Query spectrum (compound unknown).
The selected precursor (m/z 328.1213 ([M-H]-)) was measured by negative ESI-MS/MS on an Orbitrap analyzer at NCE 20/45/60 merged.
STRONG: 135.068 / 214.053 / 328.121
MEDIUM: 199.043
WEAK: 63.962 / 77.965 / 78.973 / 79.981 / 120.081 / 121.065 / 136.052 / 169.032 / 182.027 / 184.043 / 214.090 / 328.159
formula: C15H23NO5S
smiles: COc1cc(C)c(C)cc1S(=O)(=O)NCC1(O)CCOCC1
